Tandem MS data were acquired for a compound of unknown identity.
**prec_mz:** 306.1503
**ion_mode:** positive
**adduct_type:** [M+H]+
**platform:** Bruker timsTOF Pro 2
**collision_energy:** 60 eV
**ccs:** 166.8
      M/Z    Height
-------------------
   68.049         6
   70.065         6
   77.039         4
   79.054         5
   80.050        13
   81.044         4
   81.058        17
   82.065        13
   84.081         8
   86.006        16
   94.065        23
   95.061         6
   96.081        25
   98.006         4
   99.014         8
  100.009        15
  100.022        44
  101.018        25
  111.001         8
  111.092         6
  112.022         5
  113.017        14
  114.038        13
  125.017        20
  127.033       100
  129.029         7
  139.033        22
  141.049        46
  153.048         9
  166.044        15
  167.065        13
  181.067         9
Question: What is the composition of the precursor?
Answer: C13H20N7S+
Question: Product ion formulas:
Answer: 141.049 C6H9N2S+; 127.033 C5H7N2S+; 96.081 C6H10N+
Question: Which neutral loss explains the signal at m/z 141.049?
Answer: C7H11N5
Question: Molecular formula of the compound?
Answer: C13H19N7S
Question: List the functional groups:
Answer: tertiary amine; piperazine; thiazole
Question: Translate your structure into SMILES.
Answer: CC1CN(Cc2nnnn2C2CC2)CCN1c1nccs1
